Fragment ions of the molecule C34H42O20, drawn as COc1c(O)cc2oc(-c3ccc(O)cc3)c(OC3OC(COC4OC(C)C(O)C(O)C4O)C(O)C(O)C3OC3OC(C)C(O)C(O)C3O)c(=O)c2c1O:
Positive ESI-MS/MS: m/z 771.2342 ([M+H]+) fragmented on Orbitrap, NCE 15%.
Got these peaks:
85.028: 4 <C4H5O2+>; 129.055: 6 <C6H9O3+>; 147.065: 5 <C6H11O4+>; 239.092: 3; 293.124: 3 <C12H21O8+>; 317.066: 100 <C16H13O7+>; 479.119: 8 <C22H23O12+>
